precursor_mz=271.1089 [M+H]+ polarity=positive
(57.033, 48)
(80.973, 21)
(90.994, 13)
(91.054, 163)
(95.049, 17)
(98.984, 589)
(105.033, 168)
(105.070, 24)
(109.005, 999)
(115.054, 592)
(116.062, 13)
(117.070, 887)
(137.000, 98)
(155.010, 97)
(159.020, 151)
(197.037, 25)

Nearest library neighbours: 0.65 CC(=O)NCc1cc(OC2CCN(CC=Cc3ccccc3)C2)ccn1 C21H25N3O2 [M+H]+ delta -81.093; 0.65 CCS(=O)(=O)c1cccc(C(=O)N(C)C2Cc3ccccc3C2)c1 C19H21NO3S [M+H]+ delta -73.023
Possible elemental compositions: C13H19O4P (-1.7 ppm), C8H14N8OS (+1.8 ppm), C7H16ClFN6O2 (+3.3 ppm), C9H16F2N2O5 (-4.1 ppm), C15H14N2O3 (+4.4 ppm); 13 CHNOPSFCl formulas within 5 ppm
What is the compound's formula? C13H19O4P
Exercise: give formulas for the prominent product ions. 159.020 C6H8O3P+, 117.070 C9H9+, 115.054 C9H7+, 109.005 C2H6O3P+, 105.033 C7H5O+, 91.054 C7H7+, 57.033 C3H5O+
List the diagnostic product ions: 105.033 = benzoyl
Q: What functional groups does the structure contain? ketone; benzene ring
Structure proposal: CCOP(=O)(OCC)C(C)C(=O)c1ccccc1
Instrument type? Orbitrap ID-X
Which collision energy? 60% (normalized)
